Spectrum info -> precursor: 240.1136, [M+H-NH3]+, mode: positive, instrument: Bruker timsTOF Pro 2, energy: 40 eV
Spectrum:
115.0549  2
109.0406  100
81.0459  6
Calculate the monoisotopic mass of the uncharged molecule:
256.1324
Formulas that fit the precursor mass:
C6H18ClFN8 (+0.7 ppm), C14H16N4O (+1.8 ppm), C9H16F4N4 (+6.9 ppm), C11H22F2O2S (+7.9 ppm); 14 CHNOPSFCl formulas within 10 ppm
What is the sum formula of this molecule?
C14H16N4O
Determine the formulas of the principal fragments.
109.0406 C5H5N2O+; 81.0459 C4H5N2+
Structure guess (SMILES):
c1nc(C(=O)NC2Cc3ccccc3C2N)cn1C
